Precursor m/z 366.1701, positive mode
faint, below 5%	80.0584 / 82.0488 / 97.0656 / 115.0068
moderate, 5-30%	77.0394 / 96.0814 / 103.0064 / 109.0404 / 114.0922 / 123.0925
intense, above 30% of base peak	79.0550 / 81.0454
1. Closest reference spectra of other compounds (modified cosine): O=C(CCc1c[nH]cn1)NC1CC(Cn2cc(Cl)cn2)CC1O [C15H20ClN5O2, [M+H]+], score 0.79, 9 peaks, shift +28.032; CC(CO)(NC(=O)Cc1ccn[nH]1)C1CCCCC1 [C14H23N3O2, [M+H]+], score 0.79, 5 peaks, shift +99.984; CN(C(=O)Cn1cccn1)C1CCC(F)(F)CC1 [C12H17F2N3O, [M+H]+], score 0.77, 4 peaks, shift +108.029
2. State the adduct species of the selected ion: [M+H]+
3. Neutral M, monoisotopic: 365.1619
4. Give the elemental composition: C17H24ClN5O2
5. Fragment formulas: 123.0925 C7H11N2+, 114.0922 C6H12NO+, 109.0404 C5H5N2O+, 103.0064 C3H4ClN2+, 96.0814 C6H10N+, 81.0454 C4H5N2+, 79.0550 C6H7+, 77.0394 C6H5+
6. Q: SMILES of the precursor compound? CC(C)n1ccc(CC(=O)NC2CC(Cn3cc(Cl)cn3)CC2O)n1
7. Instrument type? Bruker timsTOF Pro 2
8. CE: 60 eV
9. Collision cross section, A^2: 190.7
